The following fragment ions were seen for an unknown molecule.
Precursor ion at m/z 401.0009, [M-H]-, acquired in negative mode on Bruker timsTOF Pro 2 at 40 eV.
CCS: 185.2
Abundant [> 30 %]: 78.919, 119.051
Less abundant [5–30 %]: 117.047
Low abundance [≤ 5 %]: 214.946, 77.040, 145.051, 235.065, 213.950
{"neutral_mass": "402.0076", "precursor_ion": "C15H10BrN6O3-", "fragments": "214.946 C6H4BrN2O2-; 78.919 Br-; 77.040 C6H5-", "diagnostic_ions": "78.919 = bromide", "formula": "C15H11BrN6O3", "rdbe": "13", "groups": "amide, nitro, benzene ring, aryl bromide", "smiles": "O=C(Cn1nnc(-c2ccccc2)n1)Nc1ccc([N+](=O)[O-])cc1Br", "name": "N-(2-bromo-4-nitrophenyl)-2-(5-phenyl-2H-1,2,3,4-tetrazol-2-yl)acetamide"}
